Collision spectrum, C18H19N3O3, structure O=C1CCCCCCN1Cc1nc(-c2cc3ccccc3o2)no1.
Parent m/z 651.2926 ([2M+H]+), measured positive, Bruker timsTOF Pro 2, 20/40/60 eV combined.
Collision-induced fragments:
peaks <- data.frame(mz_array = c(112.1120, 140.0707, 140.1068, 153.0915, 168.1018, 190.0879, 326.1514),
  intensity_array = c(21, 5, 100, 3, 70, 11, 57))
